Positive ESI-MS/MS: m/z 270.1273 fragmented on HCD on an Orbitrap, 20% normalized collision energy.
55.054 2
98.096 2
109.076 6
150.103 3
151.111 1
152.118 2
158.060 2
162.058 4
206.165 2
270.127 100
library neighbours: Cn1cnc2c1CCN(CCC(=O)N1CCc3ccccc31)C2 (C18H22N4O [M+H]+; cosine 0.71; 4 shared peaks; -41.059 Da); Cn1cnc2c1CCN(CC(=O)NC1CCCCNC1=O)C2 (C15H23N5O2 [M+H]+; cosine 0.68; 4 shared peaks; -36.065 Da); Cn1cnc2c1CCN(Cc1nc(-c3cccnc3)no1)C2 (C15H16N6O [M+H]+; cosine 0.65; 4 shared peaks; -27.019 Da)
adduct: [M+H]+
candidate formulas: C12H19N3O2S (+0.8 ppm), C12H16F5N (-1.0 ppm), C11H21ClFNO3 (+2.3 ppm), C9H20FN3O3S (-3.4 ppm), C9H17F2N3O4 (+4.9 ppm); 10 CHNOPSFCl formulas within 5 ppm
formula: C12H19N3O2S
precursor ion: C12H20N3O2S+
rdbe: 5
name: 5-(but-3-ene-1-sulfonyl)-1-methyl-1H,4H,5H,6H,7H,8H-pyrazolo[4,3-c]azepine
smiles: C(C=C)CS(=O)(=O)N1CCCc2c(cnn2C)C1
